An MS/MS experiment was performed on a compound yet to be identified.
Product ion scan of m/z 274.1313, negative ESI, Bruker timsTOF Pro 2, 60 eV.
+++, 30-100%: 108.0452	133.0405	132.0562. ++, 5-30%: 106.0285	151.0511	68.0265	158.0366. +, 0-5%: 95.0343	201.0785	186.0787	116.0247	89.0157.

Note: [M-H]- assumed; M = 274.1313 + 1.0073 = 275.1386 Da.
11 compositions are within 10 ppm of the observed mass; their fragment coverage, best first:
C13H17N5O2 +1.3 ppm, 98%
C8H18ClN9 +4.4 ppm, 84%
C10H21ClF3N3 +3.5 ppm, 67%
C11H22N3O3P -4.7 ppm, 66%
C10H18FN5O3 -2.9 ppm, 65%
Chosen: C13H17N5O2. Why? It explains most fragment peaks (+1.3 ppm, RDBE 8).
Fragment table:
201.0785 C10H9N4O-, loss of C3H7NO
186.0787 C9H8N5-, loss of C4H8O2
151.0511 C7H7N2O2-, loss of C6H9N3
133.0405 C7H5N2O-, loss of C6H11N3O
108.0452 C6H6NO-, loss of C7H10N4O
106.0285 C6H4NO-, loss of C7H12N4O
68.0265 C2H2N3-, loss of C11H14N2O2
Each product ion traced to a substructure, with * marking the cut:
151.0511 *NC(=O)c1ccc(C)nc1O*
133.0405 *NC(=O)c1ccc(C)nc1*
108.0452 *Oc1nc(C)ccc1*
106.0285 *Oc1nc(C)ccc1*
The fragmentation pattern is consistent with c1(C(=O)NCc2nnc[nH]2)ccc(C)nc1OCCC, formula C13H17N5O2.
